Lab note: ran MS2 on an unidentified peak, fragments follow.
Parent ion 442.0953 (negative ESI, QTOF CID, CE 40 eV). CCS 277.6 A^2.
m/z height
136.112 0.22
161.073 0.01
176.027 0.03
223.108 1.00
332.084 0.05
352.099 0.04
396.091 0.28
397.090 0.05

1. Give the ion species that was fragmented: [M+HCOO]-
2. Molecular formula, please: C18H21Cl2N3O3
3. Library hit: N-[1-(2,4-dichlorophenyl)-2-oxopiperidin-3-yl]-7-oxoazepane-2-carboxamide
4. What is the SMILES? O=C1CCCCC(C(=O)NC2CCCN(c3ccc(Cl)cc3Cl)C2=O)N1
